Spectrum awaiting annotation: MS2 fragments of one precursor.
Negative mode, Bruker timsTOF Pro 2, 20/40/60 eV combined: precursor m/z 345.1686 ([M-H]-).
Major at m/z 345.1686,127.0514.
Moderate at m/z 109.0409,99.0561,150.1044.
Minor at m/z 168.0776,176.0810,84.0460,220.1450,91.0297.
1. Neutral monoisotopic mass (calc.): 346.1753
2. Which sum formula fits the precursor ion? C16H21N6O3-
3. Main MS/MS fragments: 150.1044 C8H12N3-; 127.0514 C5H7N2O2-; 109.0409 C5H5N2O-; 99.0561 C4H7N2O-
4. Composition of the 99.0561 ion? C4H7N2O-
5. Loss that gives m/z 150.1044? C8H9N3O3
6. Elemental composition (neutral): C16H22N6O3
7. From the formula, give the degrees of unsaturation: 9
8. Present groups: alcohol; urea; pyrrolidine
9. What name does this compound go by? (2R,4S)-N-(6-tert-butylpyridazin-3-yl)-4-hydroxy-2-(3-methyl-1,2,4-oxadiazol-5-yl)pyrrolidine-1-carboxamide
10. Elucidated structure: Cc1noc(C2CC(O)CN2C(=O)Nc2ccc(C(C)(C)C)nn2)n1
